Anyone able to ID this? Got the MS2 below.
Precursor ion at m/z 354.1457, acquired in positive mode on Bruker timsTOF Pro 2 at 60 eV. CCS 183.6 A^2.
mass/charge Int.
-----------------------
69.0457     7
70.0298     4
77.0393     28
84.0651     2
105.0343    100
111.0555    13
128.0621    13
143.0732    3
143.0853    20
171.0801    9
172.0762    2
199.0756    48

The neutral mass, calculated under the [M+H]+ assumption, is 354.1457 - 1.0073 = 353.1384 Da.
64 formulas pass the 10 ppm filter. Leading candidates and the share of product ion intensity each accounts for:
C12H19N9O2S +0.5 ppm, 99%
C16H20FN3O5 -0.8 ppm, 99%
C19H19N3O4 +2.5 ppm, 99%
C17H16FN7O -4.6 ppm, 99%
C14H20ClN7O2 +4.9 ppm, 99%
Tied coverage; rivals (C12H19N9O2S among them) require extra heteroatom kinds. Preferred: C19H19N3O4, +2.5 ppm, RDBE 12.
Which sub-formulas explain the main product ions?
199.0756 C13H11O2+, loss of C6H9N3O2
171.0801 C12H11O+, loss of C7H9N3O3
143.0853 C11H11+, loss of C8H9N3O4
128.0621 C10H8+, loss of C9H12N3O4
111.0555 C5H7N2O+, loss of C14H13NO3
105.0343 C7H5O+, loss of C12H15N3O3
77.0393 C6H5+, loss of C13H15N3O4; phenyl
Conclusion: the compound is Cc1oc(-c2ccccc2)c(C(=O)N2CCN3C(=O)NC(=O)C3C2)c1C, formula C19H19N3O4.
